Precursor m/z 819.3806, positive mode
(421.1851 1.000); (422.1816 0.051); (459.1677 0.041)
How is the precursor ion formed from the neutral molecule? [2M+Na]+
So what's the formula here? C21H26N4O4
Composition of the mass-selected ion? C42H52N8NaO8+
Interpreted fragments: 421.1851 C21H26N4NaO4+
Which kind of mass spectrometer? Bruker timsTOF Pro 2
CE: 40 eV
Collision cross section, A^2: 269.1
